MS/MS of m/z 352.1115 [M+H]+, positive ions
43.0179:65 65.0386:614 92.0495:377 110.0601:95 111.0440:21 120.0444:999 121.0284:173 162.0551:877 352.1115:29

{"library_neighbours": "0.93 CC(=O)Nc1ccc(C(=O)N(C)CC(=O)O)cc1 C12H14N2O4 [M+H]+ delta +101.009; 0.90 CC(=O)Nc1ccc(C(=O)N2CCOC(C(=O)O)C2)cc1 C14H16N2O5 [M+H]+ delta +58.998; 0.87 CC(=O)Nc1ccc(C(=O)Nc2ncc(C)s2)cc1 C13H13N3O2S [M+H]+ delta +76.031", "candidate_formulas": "C19H17N3O2S (+0.2 ppm), C16H18FN3O3S (-3.0 ppm), C9H18FN9OS2 (-5.0 ppm); 47 CHNOPSFCl formulas within 5 ppm", "formula": "C19H17N3O2S", "precursor_ion": "C19H18N3O2S+", "groups": "amide, aniline nitrogen, benzene ring, thiophene", "name": "4-(Acetylamino)-N-[2-amino-5-(2-thienyl)phenyl]benzamide", "smiles": "CC(=O)Nc1ccc(C(=O)Nc2cc(-c3cccs3)ccc2N)cc1", "instrument": "Orbitrap ID-X, MSn scans merged into one pseudo-MS2", "collision_energy": "stepped or merged NCE 15/20/40/60"}
